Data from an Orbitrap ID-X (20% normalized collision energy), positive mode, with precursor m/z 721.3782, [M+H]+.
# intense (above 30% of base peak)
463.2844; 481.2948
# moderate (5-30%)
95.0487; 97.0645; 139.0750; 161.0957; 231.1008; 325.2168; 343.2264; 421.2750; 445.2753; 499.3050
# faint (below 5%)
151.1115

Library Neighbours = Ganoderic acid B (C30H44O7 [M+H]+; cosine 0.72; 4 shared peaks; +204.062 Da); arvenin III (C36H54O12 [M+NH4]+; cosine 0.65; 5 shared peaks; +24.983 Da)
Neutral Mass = 720.3721
Formula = C38H56O13
Precursor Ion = C38H57O13+
Fragments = 499.3050 C30H43O6+; 481.2948 C30H41O5+; 463.2844 C30H39O4+
Class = Steroidal glycosides
Np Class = Terpenoids / Triterpenoids
Groups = ester, ketone, alcohol, glycoside, steroid-type tetracycle
Smiles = O=C1C(OC2OC(CO)C(O)C(O)C2O)CC2C(=CCC3C2(C)C(=O)CC2(C)C(C(C)(O)C(=O)C=CC(C)(C)OC(C)=O)C(O)CC32C)C1(C)C
Name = Arvenin I
Reported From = Citrullus colocynthis, Iberis umbellata
